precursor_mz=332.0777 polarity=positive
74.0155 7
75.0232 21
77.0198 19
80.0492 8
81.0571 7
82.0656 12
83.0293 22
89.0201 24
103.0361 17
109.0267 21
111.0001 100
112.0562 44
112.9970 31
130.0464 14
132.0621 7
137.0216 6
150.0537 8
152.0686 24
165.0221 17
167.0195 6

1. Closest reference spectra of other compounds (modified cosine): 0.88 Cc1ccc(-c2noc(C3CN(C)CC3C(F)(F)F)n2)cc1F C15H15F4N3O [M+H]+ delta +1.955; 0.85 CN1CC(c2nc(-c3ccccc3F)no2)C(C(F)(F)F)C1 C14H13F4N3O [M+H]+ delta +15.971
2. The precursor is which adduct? [M+H]+
3. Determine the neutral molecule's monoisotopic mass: 331.0699
4. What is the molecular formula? C14H13ClF3N3O
5. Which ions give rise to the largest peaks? 152.0686 C6H9F3N+, 112.0562 C6H7FN+, 111.0001 C6H4Cl+, 89.0201 C4H3F2+, 75.0232 C6H3+
6. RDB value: 8
7. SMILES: CN1CC(c2nc(-c3cccc(Cl)c3)no2)C(C(F)(F)F)C1
8. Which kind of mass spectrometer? Bruker timsTOF Pro 2
9. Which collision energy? 60 eV
10. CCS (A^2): 177.3
